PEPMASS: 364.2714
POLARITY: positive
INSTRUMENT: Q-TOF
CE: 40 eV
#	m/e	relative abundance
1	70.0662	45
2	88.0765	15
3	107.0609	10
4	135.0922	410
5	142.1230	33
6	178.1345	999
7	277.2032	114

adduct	[M+H]+
formula	C19H33N5O2
smiles	Cn1cc(C2CCN(CC(=O)NCC(C)(C)N3CCOCC3)CC2)cn1
